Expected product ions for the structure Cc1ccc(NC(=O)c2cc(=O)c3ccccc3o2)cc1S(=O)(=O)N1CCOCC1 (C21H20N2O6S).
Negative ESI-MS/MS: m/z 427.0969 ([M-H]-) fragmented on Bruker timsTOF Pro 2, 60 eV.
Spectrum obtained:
77.040,13|101.040,17 <C8H5->|117.035,4 <C8H5O->|145.030,100 <C9H5O2->
Ion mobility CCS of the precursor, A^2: 203.3
